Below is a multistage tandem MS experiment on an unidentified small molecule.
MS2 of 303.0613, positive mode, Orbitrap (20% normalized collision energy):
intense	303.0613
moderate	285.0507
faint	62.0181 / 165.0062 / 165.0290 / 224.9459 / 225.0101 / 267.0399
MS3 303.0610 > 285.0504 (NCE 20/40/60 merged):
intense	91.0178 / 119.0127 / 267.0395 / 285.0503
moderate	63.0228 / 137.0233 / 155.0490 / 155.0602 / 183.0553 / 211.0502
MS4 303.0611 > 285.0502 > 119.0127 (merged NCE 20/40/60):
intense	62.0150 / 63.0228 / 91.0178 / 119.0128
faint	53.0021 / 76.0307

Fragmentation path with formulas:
C14H11N2O6+ -(H2O)-> C14H9N2O5+ -(C7H6N2O3)-> C7H3O2+
Identify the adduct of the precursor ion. [M+H]+
Best-fit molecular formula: C14H10N2O6
What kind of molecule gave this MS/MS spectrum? Organoheterocyclic compounds > Azobenzenes
Annotation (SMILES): O=C(O)c1cc(N=Nc2ccc(O)c(C(=O)O)c2)ccc1O
Can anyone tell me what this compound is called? Olsalazine
